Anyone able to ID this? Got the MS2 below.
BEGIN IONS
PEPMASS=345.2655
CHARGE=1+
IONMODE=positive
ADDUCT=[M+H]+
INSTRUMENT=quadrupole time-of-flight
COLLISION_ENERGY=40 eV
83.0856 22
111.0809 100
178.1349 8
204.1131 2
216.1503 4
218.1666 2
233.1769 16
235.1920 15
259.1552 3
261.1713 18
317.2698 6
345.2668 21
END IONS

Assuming [M+H]+, what neutral mass results? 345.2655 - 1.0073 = 344.2582 Da.
A 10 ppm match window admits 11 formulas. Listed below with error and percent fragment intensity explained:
C17H33FN4O2 -1.5 ppm, 26%
C20H32N4O +1.8 ppm, 49%
C18H37N2O2P -3.0 ppm, 16%
C13H29FN10 +6.3 ppm, 19%
C17H36N4OS -8.0 ppm, 15%
Top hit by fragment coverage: C20H32N4O [+1.8 ppm, RDBE 7]
Identify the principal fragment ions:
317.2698 C19H33N4+, loss of carbon monoxide (CO)
261.1713 C14H21N4O+, loss of C6H12
235.1920 C13H23N4+, loss of C7H10O
233.1769 C13H21N4+, loss of C7H12O
178.1349 C10H16N3+, loss of C10H17NO
111.0809 C7H11O+, loss of C13H22N4
83.0856 C6H11+, loss of C14H22N4O
Result: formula C20H32N4O, SMILES CCCC1(C(=O)N2CCC(c3cc(C4CCNCC4)n[nH]3)CC2)CC1
